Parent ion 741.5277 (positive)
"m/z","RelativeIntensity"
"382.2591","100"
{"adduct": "[2M+Na]+", "neutral_mass": "359.2685", "formula": "C20H33N5O", "instrument": "Bruker timsTOF Pro 2", "collision_energy": "40 eV", "ccs": "280.8"}
